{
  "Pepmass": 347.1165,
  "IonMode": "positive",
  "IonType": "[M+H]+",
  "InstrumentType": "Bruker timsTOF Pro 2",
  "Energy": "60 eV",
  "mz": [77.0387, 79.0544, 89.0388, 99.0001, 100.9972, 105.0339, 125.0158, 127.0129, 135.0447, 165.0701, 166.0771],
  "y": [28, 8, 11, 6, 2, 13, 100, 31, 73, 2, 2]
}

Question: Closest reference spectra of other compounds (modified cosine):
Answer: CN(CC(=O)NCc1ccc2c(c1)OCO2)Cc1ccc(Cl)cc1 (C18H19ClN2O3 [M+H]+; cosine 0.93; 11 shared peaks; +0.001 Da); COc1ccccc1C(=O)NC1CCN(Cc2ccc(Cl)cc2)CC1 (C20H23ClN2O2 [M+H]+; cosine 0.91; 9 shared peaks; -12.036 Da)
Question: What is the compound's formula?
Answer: C18H19ClN2O3
Question: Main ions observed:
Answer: 135.0447 C8H7O2+; 125.0158 C7H6Cl+; 105.0339 C7H5O+; 89.0388 C7H5+; 79.0544 C6H7+; 77.0387 C6H5+
Question: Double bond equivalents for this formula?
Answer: 10
Question: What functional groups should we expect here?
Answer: amide; tertiary amine; benzene ring; aryl chloride
Question: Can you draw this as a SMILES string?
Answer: CN(CC(=O)NCc1ccc2c(c1)OCO2)Cc1cccc(Cl)c1
